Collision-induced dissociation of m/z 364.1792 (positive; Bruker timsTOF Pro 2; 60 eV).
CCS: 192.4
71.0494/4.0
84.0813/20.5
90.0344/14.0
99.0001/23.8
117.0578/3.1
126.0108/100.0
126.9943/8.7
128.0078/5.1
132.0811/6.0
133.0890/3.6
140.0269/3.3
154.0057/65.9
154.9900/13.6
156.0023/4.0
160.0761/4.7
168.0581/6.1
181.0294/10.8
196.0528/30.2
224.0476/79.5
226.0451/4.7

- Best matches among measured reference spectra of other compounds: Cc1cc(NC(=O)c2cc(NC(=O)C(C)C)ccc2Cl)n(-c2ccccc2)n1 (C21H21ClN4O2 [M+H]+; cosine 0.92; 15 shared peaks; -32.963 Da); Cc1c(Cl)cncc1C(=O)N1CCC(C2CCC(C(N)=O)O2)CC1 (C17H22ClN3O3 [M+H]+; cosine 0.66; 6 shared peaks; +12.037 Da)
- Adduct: [M+H]+
- State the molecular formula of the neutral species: C19H26ClN3O2
- Putative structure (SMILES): C(=O)(c1cc(NC(=O)C(C)C)ccc1Cl)N(CC1CCCN1)C1CC1
